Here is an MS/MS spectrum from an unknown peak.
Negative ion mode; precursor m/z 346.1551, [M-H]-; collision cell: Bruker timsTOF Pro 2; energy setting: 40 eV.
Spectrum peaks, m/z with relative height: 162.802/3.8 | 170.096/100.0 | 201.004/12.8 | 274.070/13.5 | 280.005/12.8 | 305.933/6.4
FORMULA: C21H21N3O2
GROUPS: amide; benzene ring; indole; piperidine
SMILES: c1c(C2CCN(C(=O)c3ccc(C(N)=O)cc3)CC2)[nH]c2ccccc12
